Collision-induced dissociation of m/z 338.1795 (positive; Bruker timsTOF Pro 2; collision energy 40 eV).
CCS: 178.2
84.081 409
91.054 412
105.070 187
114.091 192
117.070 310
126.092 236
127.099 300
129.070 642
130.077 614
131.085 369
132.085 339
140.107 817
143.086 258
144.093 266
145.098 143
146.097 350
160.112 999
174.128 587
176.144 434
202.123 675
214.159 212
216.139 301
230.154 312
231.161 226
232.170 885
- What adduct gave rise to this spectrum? [M+H]+
- Formula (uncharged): C18H27NO3S
- Which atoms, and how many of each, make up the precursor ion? C18H28NO3S+
- Report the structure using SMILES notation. C1CN(C(=O)C(C)S(=O)(=O)C(C)C)CCCC1c1ccccc1
- Identity: 1-(4-phenylazepan-1-yl)-2-(propane-2-sulfonyl)propan-1-one
